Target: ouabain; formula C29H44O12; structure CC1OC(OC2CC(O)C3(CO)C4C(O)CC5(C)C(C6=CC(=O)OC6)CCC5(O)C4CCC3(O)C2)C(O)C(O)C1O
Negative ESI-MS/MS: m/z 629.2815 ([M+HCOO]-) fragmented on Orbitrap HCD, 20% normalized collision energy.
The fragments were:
m/z	I	Annotation
89.0238	4	C3H5O3-
163.0605	4	C6H11O5-
353.1731	4	C22H25O4-
371.1837	6	C22H27O5-
419.2051	27	C23H31O7-
437.2157	57	C23H33O8-
583.2738	100	C29H43O12-
